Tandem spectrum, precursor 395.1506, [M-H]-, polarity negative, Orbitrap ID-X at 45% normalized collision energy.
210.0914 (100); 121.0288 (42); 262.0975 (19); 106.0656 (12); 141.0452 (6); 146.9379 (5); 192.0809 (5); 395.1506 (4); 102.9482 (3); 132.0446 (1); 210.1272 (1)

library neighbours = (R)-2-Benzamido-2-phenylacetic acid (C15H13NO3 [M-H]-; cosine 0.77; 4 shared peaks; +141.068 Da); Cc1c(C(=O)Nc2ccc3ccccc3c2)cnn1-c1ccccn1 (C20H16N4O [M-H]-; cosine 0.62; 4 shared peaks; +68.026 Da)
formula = C24H20N4O2
precursor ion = C24H19N4O2-
fragments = 262.0975 C16H12N3O-, 141.0452 C9H5N2-, 106.0656 C7H8N-
smiles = Cc1ccccc1NC(=O)c1cnn(-c2ccccc2)c1NC(=O)c1ccccc1
